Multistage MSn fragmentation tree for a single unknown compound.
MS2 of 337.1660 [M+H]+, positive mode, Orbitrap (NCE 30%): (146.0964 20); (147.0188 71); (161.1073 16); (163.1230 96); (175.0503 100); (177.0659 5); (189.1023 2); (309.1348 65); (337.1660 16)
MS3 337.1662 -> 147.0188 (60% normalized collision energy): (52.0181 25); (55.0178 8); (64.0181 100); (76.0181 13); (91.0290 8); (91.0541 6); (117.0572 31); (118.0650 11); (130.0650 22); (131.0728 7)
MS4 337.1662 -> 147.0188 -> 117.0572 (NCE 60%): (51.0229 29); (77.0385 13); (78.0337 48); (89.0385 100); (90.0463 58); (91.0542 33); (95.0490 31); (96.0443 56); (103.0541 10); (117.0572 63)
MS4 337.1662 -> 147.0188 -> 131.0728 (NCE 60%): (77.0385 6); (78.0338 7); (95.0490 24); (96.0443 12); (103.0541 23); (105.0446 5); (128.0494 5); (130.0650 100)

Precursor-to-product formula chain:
C19H21N4O2+ -(C12H18N2)-> C7H3N2O2+
formula: C19H20N4O2
smiles: CCc1noc2ncc(C(=O)N3CCC(c4ccccn4)CC3)cc12
